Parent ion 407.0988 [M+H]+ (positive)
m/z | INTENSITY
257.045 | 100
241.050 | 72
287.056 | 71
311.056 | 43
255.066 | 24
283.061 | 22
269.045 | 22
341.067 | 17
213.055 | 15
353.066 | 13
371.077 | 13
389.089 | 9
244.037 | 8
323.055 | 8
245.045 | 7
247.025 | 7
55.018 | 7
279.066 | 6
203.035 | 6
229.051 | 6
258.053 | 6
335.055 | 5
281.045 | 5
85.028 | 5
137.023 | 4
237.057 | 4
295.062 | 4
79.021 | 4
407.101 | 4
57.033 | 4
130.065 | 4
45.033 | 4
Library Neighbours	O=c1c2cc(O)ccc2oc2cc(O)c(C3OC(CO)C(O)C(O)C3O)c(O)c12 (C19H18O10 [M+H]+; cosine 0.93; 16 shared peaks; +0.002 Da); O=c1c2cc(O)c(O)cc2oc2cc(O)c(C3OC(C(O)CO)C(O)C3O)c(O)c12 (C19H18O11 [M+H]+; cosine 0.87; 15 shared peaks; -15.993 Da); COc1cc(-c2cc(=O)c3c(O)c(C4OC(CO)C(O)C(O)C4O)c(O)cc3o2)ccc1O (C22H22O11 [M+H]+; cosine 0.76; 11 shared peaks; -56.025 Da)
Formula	C19H18O10
Class	1-benzopyrans
Np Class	Shikimates and Phenylpropanoids / Xanthones / Plant xanthones
Smiles	C1(O)C(O)C(CO)OC(c2c(O)cc(O)c3c(=O)c4cc(O)ccc4oc23)C1O
Name	Lancerin
Instrument	Orbitrap ID-X
Collision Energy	stepped or merged NCE 15/20/60
